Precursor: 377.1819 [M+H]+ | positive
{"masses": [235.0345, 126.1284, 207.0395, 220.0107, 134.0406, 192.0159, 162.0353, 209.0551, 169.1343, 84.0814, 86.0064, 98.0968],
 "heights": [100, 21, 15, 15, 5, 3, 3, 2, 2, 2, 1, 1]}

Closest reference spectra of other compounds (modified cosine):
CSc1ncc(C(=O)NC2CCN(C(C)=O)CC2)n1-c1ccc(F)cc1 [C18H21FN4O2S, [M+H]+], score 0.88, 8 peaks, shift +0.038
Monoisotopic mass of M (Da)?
376.1733
Which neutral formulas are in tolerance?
C18H24N4O5 (-0.1 ppm), C14H29FO10 (+0.4 ppm), C24H22F2N2 (-1.3 ppm), C19H25FN4OS (+3.5 ppm), C12H30FN4O4PS (+9.8 ppm); 84 CHNOPSFCl formulas within 10 ppm
State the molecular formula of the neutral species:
C19H25FN4OS
Which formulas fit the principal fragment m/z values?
235.0345 C11H8FN2OS+, 220.0107 C10H5FN2OS+, 207.0395 C10H8FN2S+, 192.0159 C9H5FN2S+, 126.1284 C8H16N+
Which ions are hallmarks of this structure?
84.0814 = tetrahydropyridinium (piperidine type)
Enter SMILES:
CCCN1CCC(NC(=O)c2cnc(SC)n2-c2ccc(F)cc2)CC1
Library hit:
1-(4-fluorophenyl)-2-(methylsulfanyl)-N-(1-propylpiperidin-4-yl)-1H-imidazole-5-carboxamide
Instrument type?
Bruker timsTOF Pro 2
CE:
40 eV
Collision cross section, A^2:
187.0
